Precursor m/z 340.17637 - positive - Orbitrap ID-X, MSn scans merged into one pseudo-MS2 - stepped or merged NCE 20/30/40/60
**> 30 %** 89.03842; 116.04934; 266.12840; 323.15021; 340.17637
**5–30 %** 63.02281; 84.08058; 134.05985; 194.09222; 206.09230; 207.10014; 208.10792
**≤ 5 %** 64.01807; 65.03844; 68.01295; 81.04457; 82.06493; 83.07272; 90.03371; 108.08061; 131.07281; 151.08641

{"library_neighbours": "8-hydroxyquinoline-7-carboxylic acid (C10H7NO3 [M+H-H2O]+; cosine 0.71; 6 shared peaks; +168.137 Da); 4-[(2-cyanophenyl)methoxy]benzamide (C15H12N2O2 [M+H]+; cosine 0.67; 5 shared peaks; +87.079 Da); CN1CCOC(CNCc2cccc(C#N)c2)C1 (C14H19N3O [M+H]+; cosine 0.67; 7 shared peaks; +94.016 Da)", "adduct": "[M+H]+", "candidate_formulas": "C18H29NOS2 (+0.1 ppm), C18H21N5O2 (-1.3 ppm), C9H23FN9O2P (-1.6 ppm), C10H23ClFN9O (-2.1 ppm), C11H26FN7S2 (+4.7 ppm); 17 CHNOPSFCl formulas within 5 ppm", "formula": "C18H21N5O2", "fragments": "323.15021 C18H19N4O2+; 266.12840 C16H16N3O+; 208.10792 C10H14N3O2+; 207.10014 C10H13N3O2+; 116.04934 C8H6N+; 89.03842 C7H5+; 84.08058 C5H10N+; 63.02281 C5H3+", "class": "Benzenoids > Benzene and substituted derivatives > Benzonitriles", "name": "Alogliptin", "smiles": "Cn1c(=O)cc(N2CCCC(N)C2)n(Cc2ccccc2C#N)c1=O"}
